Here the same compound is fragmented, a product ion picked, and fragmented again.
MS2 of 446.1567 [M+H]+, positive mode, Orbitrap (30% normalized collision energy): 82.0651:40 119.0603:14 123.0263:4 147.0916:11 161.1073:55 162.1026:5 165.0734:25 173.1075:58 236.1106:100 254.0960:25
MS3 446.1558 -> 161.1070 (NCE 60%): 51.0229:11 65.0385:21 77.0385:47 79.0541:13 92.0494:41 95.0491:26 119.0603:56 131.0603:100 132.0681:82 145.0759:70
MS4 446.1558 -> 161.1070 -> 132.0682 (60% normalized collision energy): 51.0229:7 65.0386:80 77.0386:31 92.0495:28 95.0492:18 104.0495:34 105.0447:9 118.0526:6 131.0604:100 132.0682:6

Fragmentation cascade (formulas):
C22H28N3O3S2+ -(C12H15NO3S2)-> C10H13N2+ -(C2H5)-> C8H8N2+
{"formula": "C22H27N3O3S2", "smiles": "CC(C)Sc1ccc(CC(=O)NCCN2c3ccccc3N(C3CC3)S2(=O)=O)cc1"}
